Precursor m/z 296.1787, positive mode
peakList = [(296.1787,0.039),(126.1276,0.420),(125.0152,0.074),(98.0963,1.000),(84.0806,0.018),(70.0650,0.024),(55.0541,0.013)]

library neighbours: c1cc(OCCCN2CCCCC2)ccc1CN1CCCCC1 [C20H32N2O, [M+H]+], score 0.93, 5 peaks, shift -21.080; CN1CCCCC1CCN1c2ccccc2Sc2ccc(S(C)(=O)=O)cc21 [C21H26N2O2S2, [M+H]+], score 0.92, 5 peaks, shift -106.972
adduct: [M+H]+
formula: C17H26ClNO
fragments: 126.1276 C8H16N+; 125.0152 C7H6Cl+; 98.0963 C6H12N+
groups: tertiary amine, benzene ring, piperidine, aryl chloride
name: Pitolisant
smiles: Clc1ccc(CCCOCCCN2CCCCC2)cc1
instrument: Orbitrap ID-X
collision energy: 45% (normalized)
